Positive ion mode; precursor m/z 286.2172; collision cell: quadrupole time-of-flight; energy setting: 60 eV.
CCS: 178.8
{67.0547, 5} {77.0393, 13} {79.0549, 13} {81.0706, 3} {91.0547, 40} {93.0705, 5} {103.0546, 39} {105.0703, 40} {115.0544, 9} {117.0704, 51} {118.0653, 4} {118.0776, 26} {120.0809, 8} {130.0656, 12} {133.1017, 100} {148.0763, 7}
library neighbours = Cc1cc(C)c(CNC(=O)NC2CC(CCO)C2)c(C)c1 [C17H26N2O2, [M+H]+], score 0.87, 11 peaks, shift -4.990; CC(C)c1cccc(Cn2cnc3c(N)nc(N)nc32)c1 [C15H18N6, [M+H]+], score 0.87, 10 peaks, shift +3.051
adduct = [M+H-H2O]+
formula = C19H29NO2
precursor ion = C19H28NO+
fragments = 133.1017 C10H13+, 117.0704 C9H9+, 105.0703 C8H9+
diagnostic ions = 91.0547 = benzyl/tropylium; 77.0393 = phenyl
smiles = C(NC(=O)Cc1cccc(C(C)C)c1)C1(O)CCCC1(C)C
